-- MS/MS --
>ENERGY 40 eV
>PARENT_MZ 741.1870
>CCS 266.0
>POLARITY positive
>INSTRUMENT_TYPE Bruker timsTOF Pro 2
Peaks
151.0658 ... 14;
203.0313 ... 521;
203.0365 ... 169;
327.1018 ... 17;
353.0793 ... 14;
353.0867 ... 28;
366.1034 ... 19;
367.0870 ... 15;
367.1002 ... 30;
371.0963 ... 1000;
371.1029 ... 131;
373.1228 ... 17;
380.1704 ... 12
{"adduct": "[2M+H]+", "formula": "C15H13F3N4O4", "smiles": "O=C(O)C1Cn2cnnc2CN1C(=O)c1ccc(OCC(F)(F)F)cc1", "name": "7-[4-(2,2,2-trifluoroethoxy)benzoyl]-5H,6H,7H,8H-[1,2,4]triazolo[4,3-a]pyrazine-6-carboxylic acid"}
